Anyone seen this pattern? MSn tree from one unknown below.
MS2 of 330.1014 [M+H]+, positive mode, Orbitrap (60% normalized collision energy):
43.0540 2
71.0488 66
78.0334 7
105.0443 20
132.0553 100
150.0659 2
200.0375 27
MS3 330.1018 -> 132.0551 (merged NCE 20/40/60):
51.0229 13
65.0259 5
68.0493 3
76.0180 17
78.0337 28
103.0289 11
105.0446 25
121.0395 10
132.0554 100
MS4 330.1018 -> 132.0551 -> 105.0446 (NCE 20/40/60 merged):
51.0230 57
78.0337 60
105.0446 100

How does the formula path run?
C15H16N5O2S+ -(C8H10N2O2S)-> C7H6N3+ -(CHN)-> C6H5N2+
Top-ranked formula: C15H15N5O2S
Enter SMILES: O=C(NCc1nc2ncccc2[nH]1)c1csc(C2CCCO2)n1
